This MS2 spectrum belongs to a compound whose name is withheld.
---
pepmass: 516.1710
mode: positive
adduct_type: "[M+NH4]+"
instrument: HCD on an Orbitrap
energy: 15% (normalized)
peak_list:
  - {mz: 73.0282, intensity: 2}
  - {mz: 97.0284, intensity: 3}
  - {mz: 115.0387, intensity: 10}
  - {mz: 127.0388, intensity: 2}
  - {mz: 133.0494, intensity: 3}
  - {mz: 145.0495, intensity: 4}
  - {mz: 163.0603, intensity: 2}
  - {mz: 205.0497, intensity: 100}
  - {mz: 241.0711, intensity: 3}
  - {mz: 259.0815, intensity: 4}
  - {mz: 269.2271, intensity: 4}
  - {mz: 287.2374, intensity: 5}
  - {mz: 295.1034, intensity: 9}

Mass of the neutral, [M+NH4]+ basis: 516.1710 - 18.0338 = 498.1372 Da
Of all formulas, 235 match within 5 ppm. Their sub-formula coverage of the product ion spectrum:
C22H31ClF3O3PS -0.1 ppm, 98%
C14H27ClF3N6O6P +0.3 ppm, 97%
C22H26O13 -0.3 ppm, 97%
C23H31Cl2F3O2S -0.4 ppm, 98%
Candidate C22H26O13 preferred (-0.3 ppm, RDBE 10); candidates such as C23H31Cl2F3O2S achieve the same coverage only with more heteroatom kinds.
Major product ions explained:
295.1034 C11H19O9+, loss of C11H11NO4
259.0815 C11H15O7+, loss of C11H15NO6
205.0497 C11H9O4+, loss of C11H21NO9
145.0495 C6H9O4+, loss of C16H21NO9
133.0494 C5H9O4+, loss of C17H21NO9
115.0387 C5H7O3+, loss of C17H23NO10
97.0284 C5H5O2+, loss of C17H25NO11
Cleaved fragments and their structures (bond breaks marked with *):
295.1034 *C1OC(COC2OCC(O)C(O)C2O)C(O)C(O)C1O
205.0497 *Oc1cc(C(=O)O)c(O)c2ccccc12
133.0494 *C1OCC(O)C(O)C1O
Match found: C22H26O13 / OC1COC(OCC2OC(Oc3cc(C(=O)O)c(O)c4ccccc34)C(O)C(O)C2O)C(O)C1O
